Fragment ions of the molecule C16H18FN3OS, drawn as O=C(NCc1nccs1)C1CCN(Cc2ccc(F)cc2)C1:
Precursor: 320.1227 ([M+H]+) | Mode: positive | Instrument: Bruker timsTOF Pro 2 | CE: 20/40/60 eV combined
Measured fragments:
peaks = [(83.0297, 8), (96.0448, 5), (98.0063, 4), (109.0452, 100), (181.0434, 5), (206.0980, 11), (320.1235, 46)]
CCS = 178.0
